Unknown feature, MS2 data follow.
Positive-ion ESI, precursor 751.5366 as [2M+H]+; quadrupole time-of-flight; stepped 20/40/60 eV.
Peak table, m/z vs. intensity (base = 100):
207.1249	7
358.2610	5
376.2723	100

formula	C20H33N5O2
smiles	CC(C)c1nnc2n1CC(NC(=O)N1CC(C)(C)OC3(CCCC3)C1)CC2
